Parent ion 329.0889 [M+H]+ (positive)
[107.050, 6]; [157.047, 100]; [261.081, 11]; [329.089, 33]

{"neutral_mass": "328.0806", "formula": "C13H14F2N4O2S", "groups": "amide, thioether, benzene ring", "smiles": "Cc1nnc(SCc2ccc(OC(F)F)cc2)n1CC(N)=O", "name": "2-[3-({[4-(difluoromethoxy)phenyl]methyl}sulfanyl)-5-methyl-4H-1,2,4-triazol-4-yl]acetamide", "instrument": "Bruker timsTOF Pro 2", "collision_energy": "20 eV", "ccs": "167.9"}
